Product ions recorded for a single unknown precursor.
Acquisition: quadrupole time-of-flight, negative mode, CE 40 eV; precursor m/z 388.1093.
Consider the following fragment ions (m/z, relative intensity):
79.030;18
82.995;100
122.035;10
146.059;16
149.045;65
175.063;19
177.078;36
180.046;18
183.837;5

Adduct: [M+HCOO]-
Fragments: 177.078 C8H9N4O-; 149.045 C6H5N4O-; 82.995 C4H3S-
Formula: C16H17N5O2S
Groups: amide, piperidine, thiophene, pyrimidine
Smiles: Cc1noc2ncnc(N3CCC(NC(=O)c4ccsc4)CC3)c12
